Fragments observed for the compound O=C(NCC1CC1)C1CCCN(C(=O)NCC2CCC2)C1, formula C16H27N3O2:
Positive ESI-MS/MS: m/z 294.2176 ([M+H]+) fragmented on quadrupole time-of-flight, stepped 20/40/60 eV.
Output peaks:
84.081[100] <C5H10N+>; 112.076[36] <C6H10NO+>; 154.123[7] <C9H16NO+>; 155.082[27] <C7H11N2O2+>; 183.150[60] <C10H19N2O+>; 209.129[89] <C11H17N2O2+>; 223.145[34] <C12H19N2O2+>; 294.218[71] <C16H28N3O2+>
